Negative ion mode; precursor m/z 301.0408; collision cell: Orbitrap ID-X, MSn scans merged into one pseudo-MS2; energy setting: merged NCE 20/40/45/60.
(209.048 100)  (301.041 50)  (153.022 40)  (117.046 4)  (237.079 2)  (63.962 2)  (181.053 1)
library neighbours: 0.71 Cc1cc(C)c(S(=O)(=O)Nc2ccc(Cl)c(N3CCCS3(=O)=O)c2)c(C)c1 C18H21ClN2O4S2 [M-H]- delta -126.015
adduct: [M-H]-
neutral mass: 302.0492
candidate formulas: C13H7F5N2O (+0.7 ppm), C12H15ClN2O3S (-3.7 ppm), C9H9F2N6O2P (-3.9 ppm), C10H14ClF3N2OS (+4.4 ppm); 34 CHNOPSFCl formulas within 5 ppm
formula: C12H15ClN2O3S
fragments: 209.048 C10H10ClN2O-; 153.022 C7H6ClN2-; 117.046 C7H5N2-
smiles: c1(N2CCCS2(=O)=O)cc(NC(=O)CC)ccc1Cl
